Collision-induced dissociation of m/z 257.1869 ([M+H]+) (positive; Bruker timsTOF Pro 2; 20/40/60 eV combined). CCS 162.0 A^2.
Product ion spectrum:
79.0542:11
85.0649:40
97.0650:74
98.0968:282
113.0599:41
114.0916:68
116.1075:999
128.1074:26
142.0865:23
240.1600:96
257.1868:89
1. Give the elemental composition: C13H24N2O3
2. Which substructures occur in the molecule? amide; primary amine; morpholine
3. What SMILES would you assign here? CC1CN(C(=O)C2(CN)CCOCC2)CC(C)O1
